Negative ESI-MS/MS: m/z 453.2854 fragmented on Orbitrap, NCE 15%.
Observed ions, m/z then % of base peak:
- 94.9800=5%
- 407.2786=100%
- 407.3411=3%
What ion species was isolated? [M+HCOO]-
Which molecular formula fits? C24H40O5
Main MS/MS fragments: 407.2786 C24H39O5-
Sum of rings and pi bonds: 5
To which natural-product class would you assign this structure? Terpenoids > Steroids
Structure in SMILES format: CC(CCC(=O)O)C1CCC2C3C(O)CC4CC(O)CCC4(C)C3CC(O)C12C
Known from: Homo sapiens, Caenorhabditis elegans
